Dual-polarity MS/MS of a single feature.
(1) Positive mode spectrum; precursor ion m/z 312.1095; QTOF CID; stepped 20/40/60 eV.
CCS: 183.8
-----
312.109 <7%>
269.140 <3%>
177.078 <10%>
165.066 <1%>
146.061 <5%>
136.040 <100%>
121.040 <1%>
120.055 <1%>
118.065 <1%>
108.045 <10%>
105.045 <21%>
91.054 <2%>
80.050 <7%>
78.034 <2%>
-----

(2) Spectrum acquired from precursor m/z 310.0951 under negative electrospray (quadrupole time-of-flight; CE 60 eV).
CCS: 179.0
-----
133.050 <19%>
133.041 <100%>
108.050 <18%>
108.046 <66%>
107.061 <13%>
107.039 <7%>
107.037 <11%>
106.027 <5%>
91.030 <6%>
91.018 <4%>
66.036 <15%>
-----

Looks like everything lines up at 311.1022 from 312.1095 as [M+H]+, 311.1024 from 310.0951 as [M-H]- neutral.
Q: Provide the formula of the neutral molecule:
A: C15H13N5O3
Q: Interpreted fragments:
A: from the [M-H]- precursor, 133.041 C7H5N2O-, 108.046 C6H6NO-, 107.061 C6H7N2-, 107.039 C6H5NO-, 66.036 C4H4N-
Q: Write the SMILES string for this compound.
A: Cc1ccc(C(=O)NCc2nc(-c3cccnc3)no2)c(=O)[nH]1
